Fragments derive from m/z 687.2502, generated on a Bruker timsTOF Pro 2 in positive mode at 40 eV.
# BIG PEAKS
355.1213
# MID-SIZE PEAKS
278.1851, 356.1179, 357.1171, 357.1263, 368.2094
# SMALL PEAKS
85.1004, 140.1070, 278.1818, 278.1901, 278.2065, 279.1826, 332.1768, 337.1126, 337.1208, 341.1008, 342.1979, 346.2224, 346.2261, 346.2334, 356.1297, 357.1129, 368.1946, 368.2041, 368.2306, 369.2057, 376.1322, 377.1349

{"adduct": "[2M+Na]+", "formula": "C16H20N4O2S", "groups": "amide, piperidine, thiophene, pyrazole", "smiles": "CCC(=O)N1CCCCC1C(=O)Nc1cc(-c2cccs2)n[nH]1"}
